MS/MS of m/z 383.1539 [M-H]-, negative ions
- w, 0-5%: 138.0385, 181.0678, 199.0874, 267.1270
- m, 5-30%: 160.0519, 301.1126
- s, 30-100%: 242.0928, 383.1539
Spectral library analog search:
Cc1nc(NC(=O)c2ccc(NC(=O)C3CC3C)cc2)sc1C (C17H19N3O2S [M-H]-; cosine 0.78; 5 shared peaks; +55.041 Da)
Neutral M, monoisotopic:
384.1620
Possible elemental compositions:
C20H24N4O2S (-2.1 ppm), C12H22F6N4O3 (+4.1 ppm), C19H25FO7 (+7.1 ppm), C27H25Cl (-8.6 ppm); 94 CHNOPSFCl formulas within 10 ppm
Neutral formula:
C20H24N4O2S
Note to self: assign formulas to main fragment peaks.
301.1126 C15H17N4OS-; 199.0874 C12H11N2O-
Name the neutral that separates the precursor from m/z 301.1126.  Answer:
C5H6O
Canonical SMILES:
C1(C)CC1C(=O)Nc1cccc(C(=O)Nc2ncc(C3CCNCC3)s2)c1
Instrument:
Bruker timsTOF Pro 2
CE:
40 eV
CCS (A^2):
218.0
